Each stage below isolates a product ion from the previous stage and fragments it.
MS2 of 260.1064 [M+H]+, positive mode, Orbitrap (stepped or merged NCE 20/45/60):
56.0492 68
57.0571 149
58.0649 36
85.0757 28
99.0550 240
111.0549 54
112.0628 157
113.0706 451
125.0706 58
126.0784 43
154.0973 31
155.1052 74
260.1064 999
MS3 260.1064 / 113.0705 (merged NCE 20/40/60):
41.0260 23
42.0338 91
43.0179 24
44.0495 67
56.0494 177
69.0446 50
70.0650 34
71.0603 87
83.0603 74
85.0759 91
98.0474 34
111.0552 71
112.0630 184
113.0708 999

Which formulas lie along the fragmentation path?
C10H18N3O3S+, minus C5H9NO2S gives C5H9N2O+
formula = C10H17N3O3S
smiles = N1(S(=O)(=O)C2CC2)CCN2C(=O)N(C)CC2C1
